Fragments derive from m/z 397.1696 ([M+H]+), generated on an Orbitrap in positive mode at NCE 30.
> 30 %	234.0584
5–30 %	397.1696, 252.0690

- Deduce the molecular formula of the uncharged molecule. C21H24N4O2S
- Neutral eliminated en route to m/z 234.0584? C9H13N3
- Functional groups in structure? amide; pyridine; piperazine; thiophene
- Please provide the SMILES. CCCn1ccc2sc(C)c(C(=O)N3CCN(c4ccccn4)CC3)c2c1=O
- Proper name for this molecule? 2-METHYL-5-PROPYL-3-[4-(PYRIDIN-2-YL)PIPERAZINE-1-CARBONYL]-4H,5H-THIENO[3,2-C]PYRIDIN-4-ONE
